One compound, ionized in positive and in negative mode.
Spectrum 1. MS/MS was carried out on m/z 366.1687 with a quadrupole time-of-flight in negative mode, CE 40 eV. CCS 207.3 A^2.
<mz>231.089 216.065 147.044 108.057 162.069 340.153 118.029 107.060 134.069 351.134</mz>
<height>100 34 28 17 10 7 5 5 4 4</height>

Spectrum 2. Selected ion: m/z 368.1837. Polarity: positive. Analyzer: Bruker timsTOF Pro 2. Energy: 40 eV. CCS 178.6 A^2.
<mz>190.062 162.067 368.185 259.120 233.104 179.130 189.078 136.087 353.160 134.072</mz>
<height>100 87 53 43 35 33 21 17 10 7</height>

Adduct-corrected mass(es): 367.1760 from 366.1687 as [M-H]-; 367.1764 from 368.1837 as [M+H]+.
1. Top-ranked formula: C18H21N7O2
2. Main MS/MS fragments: from the [M-H]- precursor, 340.153 C16H18N7O2-; 231.089 C11H11N4O2-; 162.069 C8H8N3O-; 108.057 C5H6N3-; 107.060 C6H7N2-
3. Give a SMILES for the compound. Cc1cc(C(=O)N2CCN(c3ccnc(C)n3)CC2)c2c(=O)[nH]n(C)c2n1
